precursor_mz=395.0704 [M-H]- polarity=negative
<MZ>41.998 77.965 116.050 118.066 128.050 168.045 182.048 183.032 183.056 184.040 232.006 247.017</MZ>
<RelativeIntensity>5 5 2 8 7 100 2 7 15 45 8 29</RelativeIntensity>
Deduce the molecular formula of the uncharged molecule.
C20H16N2O5S
Formula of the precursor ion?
C20H15N2O5S-
Determine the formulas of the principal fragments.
247.017 C11H7N2O3S-; 232.006 C11H6NO3S-; 168.045 C11H6NO-; 128.050 C9H6N-; 118.066 C8H8N-
Which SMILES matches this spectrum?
O=C1Nc2ccc(S(=O)(=O)NC(Cc3ccccc3)C(=O)O)c3cccc1c23
Instrument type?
Orbitrap ID-X, MSn scans merged into one pseudo-MS2
Collision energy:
NCE 20/30/40/60 merged
